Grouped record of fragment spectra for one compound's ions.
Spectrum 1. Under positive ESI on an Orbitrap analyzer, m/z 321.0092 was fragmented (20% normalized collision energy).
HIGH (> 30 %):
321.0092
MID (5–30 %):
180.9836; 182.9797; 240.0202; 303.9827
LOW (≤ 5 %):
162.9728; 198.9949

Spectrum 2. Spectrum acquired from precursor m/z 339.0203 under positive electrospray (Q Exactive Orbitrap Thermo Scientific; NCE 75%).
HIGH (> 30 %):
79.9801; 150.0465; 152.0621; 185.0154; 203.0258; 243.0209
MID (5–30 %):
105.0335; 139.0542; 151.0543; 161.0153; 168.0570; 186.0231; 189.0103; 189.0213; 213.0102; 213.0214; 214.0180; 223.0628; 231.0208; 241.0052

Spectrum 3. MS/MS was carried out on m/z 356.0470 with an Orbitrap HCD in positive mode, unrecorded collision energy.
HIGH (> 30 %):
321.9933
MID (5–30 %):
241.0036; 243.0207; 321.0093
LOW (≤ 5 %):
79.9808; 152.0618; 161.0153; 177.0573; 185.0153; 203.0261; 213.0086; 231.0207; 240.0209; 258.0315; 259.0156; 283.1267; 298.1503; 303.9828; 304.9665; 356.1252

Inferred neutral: 338.0125 from 321.0092 as [M+H-H2O]+, 338.0130 from 339.0203 as [M+H]+, 338.0132 from 356.0470 as [M+NH4]+
1. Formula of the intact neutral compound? C14H11ClN2O4S
2. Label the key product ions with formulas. from the [M+NH4]+ precursor, 321.9933 C14H9ClNO4S+; 321.0093 C14H10ClN2O3S+; 304.9665 C14H6ClO4S+; 243.0207 C14H8ClO2+
3. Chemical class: Isoindolines
4. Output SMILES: NS(=O)(=O)c1cc(C2(O)NC(=O)c3ccccc32)ccc1Cl
5. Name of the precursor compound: chlorthalidone
